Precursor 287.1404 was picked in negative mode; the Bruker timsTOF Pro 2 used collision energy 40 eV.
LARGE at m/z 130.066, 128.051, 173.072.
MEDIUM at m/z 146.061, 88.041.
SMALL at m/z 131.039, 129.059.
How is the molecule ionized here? [M-H]-. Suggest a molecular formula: C16H20N2O3. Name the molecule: propan-2-yl 3-[2-(1H-indol-3-yl)acetamido]propanoate. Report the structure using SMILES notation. CC(C)OC(=O)CCNC(=O)Cc1c[nH]c2ccccc12.
